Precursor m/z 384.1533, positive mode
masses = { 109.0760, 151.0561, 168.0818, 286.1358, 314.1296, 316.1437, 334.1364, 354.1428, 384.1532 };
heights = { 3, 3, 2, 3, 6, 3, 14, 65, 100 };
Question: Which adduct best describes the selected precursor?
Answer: [M+H]+
Question: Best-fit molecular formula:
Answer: C18H20F3N3O3
Question: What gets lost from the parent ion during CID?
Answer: CH2O (formaldehyde) to 354.1428
Question: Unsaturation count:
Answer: 9
Question: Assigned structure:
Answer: Cc1nn(C(F)F)c(C)c1CC(=O)NCCc1cc(F)cc2c1OCOC2
Question: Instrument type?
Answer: Bruker timsTOF Pro 2
Question: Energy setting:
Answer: 20 eV
Question: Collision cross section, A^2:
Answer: 181.4
